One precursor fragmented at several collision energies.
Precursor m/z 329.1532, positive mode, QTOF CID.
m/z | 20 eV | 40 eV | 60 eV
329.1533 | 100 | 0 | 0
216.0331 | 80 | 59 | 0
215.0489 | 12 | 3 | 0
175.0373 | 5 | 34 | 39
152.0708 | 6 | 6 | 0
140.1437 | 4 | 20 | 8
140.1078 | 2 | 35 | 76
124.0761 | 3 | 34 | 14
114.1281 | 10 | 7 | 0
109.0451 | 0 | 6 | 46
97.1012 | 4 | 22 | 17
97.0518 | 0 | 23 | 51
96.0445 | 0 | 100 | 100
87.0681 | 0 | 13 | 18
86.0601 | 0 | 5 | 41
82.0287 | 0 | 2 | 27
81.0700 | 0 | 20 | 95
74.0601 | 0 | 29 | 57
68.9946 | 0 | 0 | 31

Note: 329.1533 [C15H25N2O4S+] is the top peak at low CE, replaced by 96.0445 [C5H6NO+] once the energy is high.
- Ionization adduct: [M+H]+
- Major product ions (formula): 216.0331 C8H10NO4S+, 215.0489 C8H11N2O3S+, 140.1437 C9H18N+, 140.1078 C8H14NO+, 124.0761 C7H10NO+, 114.1281 C7H16N+, 97.1012 C7H13+, 97.0518 C5H7NO+
- Formula: C15H24N2O4S
- What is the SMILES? Cc1cc(CS(=O)(=O)C(C)C(=O)NCC2CCCCC2)no1
